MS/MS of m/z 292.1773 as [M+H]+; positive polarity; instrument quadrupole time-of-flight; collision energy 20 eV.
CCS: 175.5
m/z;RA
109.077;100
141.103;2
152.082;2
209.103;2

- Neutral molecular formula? C14H21N5O2
- Identify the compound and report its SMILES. CC(NC(=O)N1CC(=O)N(CC2CC2)C1)c1ccn(C)n1
